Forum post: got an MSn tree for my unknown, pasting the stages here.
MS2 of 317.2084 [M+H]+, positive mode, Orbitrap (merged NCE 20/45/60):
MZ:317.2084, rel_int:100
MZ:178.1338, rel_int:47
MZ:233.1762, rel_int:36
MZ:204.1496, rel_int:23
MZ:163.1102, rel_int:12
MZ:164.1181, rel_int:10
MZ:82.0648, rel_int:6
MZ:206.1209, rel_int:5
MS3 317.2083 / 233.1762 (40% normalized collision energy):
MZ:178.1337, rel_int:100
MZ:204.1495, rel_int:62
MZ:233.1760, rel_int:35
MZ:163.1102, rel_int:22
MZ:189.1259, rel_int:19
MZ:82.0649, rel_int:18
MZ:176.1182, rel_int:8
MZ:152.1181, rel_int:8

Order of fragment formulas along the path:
C16H25N6O+, minus C3H4N2O gives C13H21N4+
Q: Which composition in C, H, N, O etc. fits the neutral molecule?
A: C16H24N6O
Q: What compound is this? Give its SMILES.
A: Cc1noc(CN2CCN(c3cc(C(C)(C)C)ncn3)CC2)n1
